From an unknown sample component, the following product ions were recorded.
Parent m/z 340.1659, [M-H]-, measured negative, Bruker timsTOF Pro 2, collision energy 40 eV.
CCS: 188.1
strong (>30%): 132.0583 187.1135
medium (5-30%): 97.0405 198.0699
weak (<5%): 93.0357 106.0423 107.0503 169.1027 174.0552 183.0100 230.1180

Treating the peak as [M-H]- leaves a neutral of 340.1659 + 1.0073 = 341.1732 Da.
42 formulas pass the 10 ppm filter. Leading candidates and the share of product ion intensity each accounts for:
C14H24ClN7O +0.3 ppm, 100%
C9H21F2N9O3 -1.1 ppm, 100%
C19H23N3O3 -2.2 ppm, 100%
C10H25FN7O3P -2.6 ppm, 100%
C16H24FN3O4 -5.6 ppm, 100%
Result: C19H23N3O3 (-2.2 ppm, RDBE 10). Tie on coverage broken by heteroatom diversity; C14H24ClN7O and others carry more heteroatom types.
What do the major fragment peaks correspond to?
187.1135 C13H15O-, loss of C6H7N3O2
169.1027 C13H13-, loss of C6H9N3O3
132.0583 C7H6N3-, loss of C12H16O3
106.0423 C5H4N3-, loss of C14H18O3
97.0405 C4H5N2O-, loss of C15H17NO2
Bond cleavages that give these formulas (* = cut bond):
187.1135 *C1CC12CC(C)(C)Oc1ccccc12
97.0405 *Cc1nc(C)no1
The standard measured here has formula C19H23N3O3 and structure Cc1noc(CCNC(=O)C2CC23CC(C)(C)Oc2ccccc23)n1.
